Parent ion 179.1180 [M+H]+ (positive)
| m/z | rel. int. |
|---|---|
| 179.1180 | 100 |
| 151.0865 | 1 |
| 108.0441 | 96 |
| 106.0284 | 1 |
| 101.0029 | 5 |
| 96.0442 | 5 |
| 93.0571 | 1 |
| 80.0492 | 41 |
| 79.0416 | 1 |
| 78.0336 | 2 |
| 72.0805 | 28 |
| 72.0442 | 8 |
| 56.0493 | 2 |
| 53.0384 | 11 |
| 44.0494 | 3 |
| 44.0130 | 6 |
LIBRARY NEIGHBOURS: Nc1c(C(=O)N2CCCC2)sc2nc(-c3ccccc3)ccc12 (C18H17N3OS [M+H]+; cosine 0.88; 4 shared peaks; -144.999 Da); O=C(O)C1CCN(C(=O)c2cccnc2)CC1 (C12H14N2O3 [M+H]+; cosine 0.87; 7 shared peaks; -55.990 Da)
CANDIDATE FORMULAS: C10H14N2O (+0.6 ppm)
FORMULA: C10H14N2O
FRAGMENTS: 108.0441 C6H6NO+, 80.0492 C5H6N+, 72.0805 C4H10N+, 72.0442 C3H6NO+, 53.0384 C4H5+
CLASS: Pyridinecarboxylic acids and derivatives
NAME: Nikethamide
SMILES: CCN(CC)C(=O)c1cccnc1
INSTRUMENT: Orbitrap ID-X
COLLISION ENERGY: stepped or merged NCE 20/30/60
